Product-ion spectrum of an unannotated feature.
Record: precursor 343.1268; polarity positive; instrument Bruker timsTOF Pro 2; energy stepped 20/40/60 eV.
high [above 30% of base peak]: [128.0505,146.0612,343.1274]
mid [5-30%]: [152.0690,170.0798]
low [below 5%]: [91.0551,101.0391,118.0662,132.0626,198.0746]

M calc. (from [M+H]+): 343.1268 - 1.0073 = 342.1195 Da
formula_candidates=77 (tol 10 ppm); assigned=C16H17F3N2O3; error=+1.2 ppm; rdbe=8
Product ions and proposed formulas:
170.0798 C6H11F3NO+, loss of C10H7NO2
152.0690 C6H9F3N+, loss of C10H9NO3
132.0626 C6H8F2N+, loss of C10H10FNO3
128.0505 C6H7FNO+, loss of C10H11F2NO2
Identified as O=C1CC(C(=O)N2CCC(O)(C(F)(F)F)CC2)c2ccccc2N1 (molecular formula C16H17F3N2O3).
Remember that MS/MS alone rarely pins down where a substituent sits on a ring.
